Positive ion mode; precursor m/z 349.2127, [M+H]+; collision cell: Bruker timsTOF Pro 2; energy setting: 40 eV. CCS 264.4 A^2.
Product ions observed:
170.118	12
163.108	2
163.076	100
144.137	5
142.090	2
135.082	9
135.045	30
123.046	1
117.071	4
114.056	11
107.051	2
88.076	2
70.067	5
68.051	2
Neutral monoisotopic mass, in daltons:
348.2049
Elemental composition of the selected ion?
C19H29N2O4+
Main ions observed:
170.118 C9H16NO2+; 163.076 C10H11O2+; 135.082 C9H11O+; 135.045 C8H7O2+; 114.056 C5H8NO2+
Annotate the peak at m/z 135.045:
C8H7O2+
Interpret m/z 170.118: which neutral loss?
C10H13NO2
What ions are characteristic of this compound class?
70.067 = pyrrolinium (proline/pyrrolidine immonium)
Chemical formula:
C19H28N2O4
Unsaturation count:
7
Does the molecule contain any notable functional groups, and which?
urea, benzene ring, pyrrolidine
Give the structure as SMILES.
CC(C)COC1CCN(C(=O)NCc2ccc3c(c2)OCCCO3)C1
Record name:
N-[(3,4-dihydro-2H-1,5-benzodioxepin-7-yl)methyl]-3-(2-methylpropoxy)pyrrolidine-1-carboxamide
